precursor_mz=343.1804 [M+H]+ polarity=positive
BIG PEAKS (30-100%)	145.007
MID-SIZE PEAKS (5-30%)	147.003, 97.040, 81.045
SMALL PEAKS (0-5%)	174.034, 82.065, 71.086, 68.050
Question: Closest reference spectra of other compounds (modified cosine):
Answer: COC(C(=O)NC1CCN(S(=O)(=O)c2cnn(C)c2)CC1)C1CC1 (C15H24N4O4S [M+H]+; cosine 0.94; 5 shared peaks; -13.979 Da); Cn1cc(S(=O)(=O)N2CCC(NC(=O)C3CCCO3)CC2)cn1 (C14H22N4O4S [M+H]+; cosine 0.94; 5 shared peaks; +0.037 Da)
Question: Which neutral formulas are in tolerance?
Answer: C16H32Cl2O3 (+0.8 ppm), C15H26N4O3S (+1.6 ppm), C10H27ClN8OS (+4.1 ppm), C15H23FN4O4 (+8.2 ppm), C10H24F2N8OS (-8.9 ppm); 45 CHNOPSFCl formulas within 10 ppm
Question: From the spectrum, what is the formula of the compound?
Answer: C15H26N4O3S
Question: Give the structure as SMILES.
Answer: Cn1cc(S(=O)(=O)N2CCC(NC(=O)CC(C)(C)C)CC2)cn1
Question: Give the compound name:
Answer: 3,3-dimethyl-N-{1-[(1-methyl-1H-pyrazol-4-yl)sulfonyl]piperidin-4-yl}butanamide
Question: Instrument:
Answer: Bruker timsTOF Pro 2
Question: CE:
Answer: 60 eV
Question: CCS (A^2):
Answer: 179.3
